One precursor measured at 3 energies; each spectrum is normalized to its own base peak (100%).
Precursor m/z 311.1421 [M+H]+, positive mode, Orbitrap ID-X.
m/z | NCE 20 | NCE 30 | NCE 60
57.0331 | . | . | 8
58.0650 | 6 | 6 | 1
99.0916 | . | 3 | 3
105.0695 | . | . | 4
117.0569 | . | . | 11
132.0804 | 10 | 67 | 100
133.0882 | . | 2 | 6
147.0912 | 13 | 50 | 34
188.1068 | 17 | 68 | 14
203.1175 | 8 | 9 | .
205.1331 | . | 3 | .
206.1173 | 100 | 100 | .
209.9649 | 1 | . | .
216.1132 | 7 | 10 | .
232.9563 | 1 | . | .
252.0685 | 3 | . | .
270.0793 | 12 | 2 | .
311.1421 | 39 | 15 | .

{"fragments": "188.1068 C12H14NO+, 132.0804 C9H10N+", "formula": "C15H22N2O3S", "smiles": "CCCNS(=O)(=O)c1cc2c(cc1C)CCN2C(=O)CC", "name": "5-METHYL-1-PROPANOYL-N-PROPYL-2,3-DIHYDRO-1H-INDOLE-6-SULFONAMIDE"}
